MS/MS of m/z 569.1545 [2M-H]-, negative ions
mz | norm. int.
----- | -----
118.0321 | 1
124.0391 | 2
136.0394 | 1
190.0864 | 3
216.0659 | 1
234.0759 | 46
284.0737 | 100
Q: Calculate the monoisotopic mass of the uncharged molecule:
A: 285.0813
Q: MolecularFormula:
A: C13H13F2NO4
Q: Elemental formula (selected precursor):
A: C26H25F4N2O8-
Q: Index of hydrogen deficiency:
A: 7
Q: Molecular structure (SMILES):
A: O=C(NCC1(C(=O)O)CC1)c1ccccc1OC(F)F
Q: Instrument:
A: Bruker timsTOF Pro 2
Q: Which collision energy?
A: 40 eV
Q: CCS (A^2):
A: 277.6
